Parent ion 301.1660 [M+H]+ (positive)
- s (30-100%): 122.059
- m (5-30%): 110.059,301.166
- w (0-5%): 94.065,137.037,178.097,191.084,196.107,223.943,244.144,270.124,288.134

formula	C16H20N4O2
fragments	178.097 C9H12N3O+, 122.059 C7H8NO+, 110.059 C6H8NO+
smiles	COc1ncccc1CN(C)C(=O)c1n[nH]c2c1CCCC2
name	N-[(2-METHOXYPYRIDIN-3-YL)METHYL]-N-METHYL-4,5,6,7-TETRAHYDRO-1H-INDAZOLE-3-CARBOXAMIDE
instrument	Orbitrap ID-X
collision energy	NCE 20
